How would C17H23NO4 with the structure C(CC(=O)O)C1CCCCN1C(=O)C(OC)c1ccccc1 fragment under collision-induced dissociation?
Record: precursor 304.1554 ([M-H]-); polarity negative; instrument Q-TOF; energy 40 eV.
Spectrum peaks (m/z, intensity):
156.1036: 100 "C8H14NO2-"
138.0922: 16 "C8H12NO-"
110.0976: 8 "C7H12N-"
CCS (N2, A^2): 175.0
